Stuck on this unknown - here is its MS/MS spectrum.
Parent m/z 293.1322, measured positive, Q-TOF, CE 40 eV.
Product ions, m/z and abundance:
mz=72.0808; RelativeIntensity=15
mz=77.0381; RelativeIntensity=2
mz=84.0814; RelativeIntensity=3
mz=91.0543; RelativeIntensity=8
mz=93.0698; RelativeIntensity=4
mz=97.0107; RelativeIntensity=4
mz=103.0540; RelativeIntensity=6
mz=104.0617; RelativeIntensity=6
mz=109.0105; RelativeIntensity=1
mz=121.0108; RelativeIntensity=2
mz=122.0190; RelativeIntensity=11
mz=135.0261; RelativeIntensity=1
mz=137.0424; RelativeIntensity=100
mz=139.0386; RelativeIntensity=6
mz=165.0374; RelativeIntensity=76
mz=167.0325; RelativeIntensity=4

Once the [M+H]+ adduct is accounted for, M = 293.1322 - 1.0073 = 292.1249 Da.
Of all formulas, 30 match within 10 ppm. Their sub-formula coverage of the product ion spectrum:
C15H20N2O2S +1.3 ppm, 96%
C10H21ClN6S +4.2 ppm, 92%
C8H17FN8OS +6.6 ppm, 96%
C13H19F3N2S +9.7 ppm, 70%
Result: C15H20N2O2S (+1.3 ppm, RDBE 7). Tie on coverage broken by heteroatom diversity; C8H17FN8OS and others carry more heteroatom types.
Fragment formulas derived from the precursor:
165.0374 C9H9OS+, loss of C6H12N2O
137.0424 C8H9S+, loss of C7H12N2O2
122.0190 C7H6S+, loss of C8H15N2O2
103.0540 C8H7+, loss of C7H14N2O2S
93.0698 C7H9+, loss of C8H12N2O2S
91.0543 C7H7+, loss of C8H14N2O2S
84.0814 C5H10N+, loss of C10H11NO2S
72.0808 C4H10N+, loss of C11H11NO2S
Our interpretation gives 2-methyl-5-(methylsulfanyl)-N-[2-oxo-2-(pyrrolidin-1-yl)ethyl]benzamide (C15H20N2O2S): CSc1ccc(C)c(C(=O)NCC(=O)N2CCCC2)c1
